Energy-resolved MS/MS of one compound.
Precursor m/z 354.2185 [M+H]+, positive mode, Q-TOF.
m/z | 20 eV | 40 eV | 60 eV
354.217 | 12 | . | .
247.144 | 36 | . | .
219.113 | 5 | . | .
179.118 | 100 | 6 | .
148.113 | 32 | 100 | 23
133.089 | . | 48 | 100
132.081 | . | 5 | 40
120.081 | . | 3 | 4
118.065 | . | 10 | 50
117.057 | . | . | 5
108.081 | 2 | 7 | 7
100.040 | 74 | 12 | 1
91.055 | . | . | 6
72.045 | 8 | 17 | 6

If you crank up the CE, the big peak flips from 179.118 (C10H15N2O+) to 133.089 (C9H11N+).
Question: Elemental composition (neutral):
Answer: C21H27N3O2
Question: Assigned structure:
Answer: Cc1ccc(NC(=O)CN(C)C(=O)CNc2ccccc2C(C)C)cc1
